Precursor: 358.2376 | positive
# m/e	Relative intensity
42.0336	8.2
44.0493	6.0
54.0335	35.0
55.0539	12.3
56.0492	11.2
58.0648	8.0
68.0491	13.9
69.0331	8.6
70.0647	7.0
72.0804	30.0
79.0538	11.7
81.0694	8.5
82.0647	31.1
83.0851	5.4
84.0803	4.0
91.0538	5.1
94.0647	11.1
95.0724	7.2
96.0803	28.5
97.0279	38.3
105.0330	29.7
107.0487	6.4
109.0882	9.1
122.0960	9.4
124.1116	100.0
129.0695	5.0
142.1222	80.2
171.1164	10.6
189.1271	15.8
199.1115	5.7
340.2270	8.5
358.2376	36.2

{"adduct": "[M+H]+", "neutral_mass": "357.2304", "candidate_formulas": "C22H31NO3 (-0.2 ppm), C17H34F3NOS (-2.8 ppm), C19H32FNO4 (-3.4 ppm); 12 CHNOPSFCl formulas within 5 ppm", "formula": "C22H31NO3", "rdbe": "8", "class": "Benzenoids > Benzene and substituted derivatives", "smiles": "CCN(CC)CC#CCOC(=O)C(O)(c1ccccc1)C1CCCCC1", "name": "oxybutynin", "instrument": "Orbitrap ID-X", "collision_energy": "NCE 30"}
